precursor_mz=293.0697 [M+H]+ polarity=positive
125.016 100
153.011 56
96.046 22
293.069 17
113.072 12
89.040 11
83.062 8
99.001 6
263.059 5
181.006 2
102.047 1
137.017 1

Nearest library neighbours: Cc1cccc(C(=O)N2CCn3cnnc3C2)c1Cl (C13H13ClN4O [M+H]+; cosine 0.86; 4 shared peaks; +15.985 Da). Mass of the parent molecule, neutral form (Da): 292.0615. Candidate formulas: C7H12F4N4O2S (+2.4 ppm), C14H13ClN2O3 (+3.3 ppm), C8H14F2O9 (+6.3 ppm), C9H19ClFO5P (-6.3 ppm), C11H17ClN2O3S (-8.3 ppm); 58 CHNOPSFCl formulas within 10 ppm. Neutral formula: C14H13ClN2O3. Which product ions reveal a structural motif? 125.016 = chlorobenzyl. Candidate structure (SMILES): Clc1ccc2c(c1)CC(c1nc(C3CCOC3)no1)O2. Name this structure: 5-(5-chloro-2,3-dihydro-1-benzofuran-2-yl)-3-(oxolan-3-yl)-1,2,4-oxadiazole. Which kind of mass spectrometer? Bruker timsTOF Pro 2. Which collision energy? 20/40/60 eV combined.
